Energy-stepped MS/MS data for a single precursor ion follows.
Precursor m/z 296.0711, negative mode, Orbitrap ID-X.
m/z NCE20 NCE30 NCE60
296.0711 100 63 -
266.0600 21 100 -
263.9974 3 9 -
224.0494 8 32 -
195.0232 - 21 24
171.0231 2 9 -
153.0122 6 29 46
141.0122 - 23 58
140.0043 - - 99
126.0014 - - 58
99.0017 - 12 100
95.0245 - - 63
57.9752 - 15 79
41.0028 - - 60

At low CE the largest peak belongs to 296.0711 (C12H14N3O4S-); by high CE, 99.0017 (C3H3N2S-) is largest.
Q: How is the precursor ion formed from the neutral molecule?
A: [M-H]-
Q: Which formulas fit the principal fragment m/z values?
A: 266.0600 C11H12N3O3S-; 224.0494 C9H10N3O2S-; 195.0232 C8H7N2O2S-; 153.0122 C6H5N2OS-; 141.0122 C5H5N2OS-; 140.0043 C5H4N2OS-; 126.0014 C5H4NOS-; 99.0017 C3H3N2S-
Q: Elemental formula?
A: C12H15N3O4S
Q: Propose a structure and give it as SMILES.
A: CC(=O)N1CC(C(=O)Nc2ncc(C3(O)COC3)s2)C1
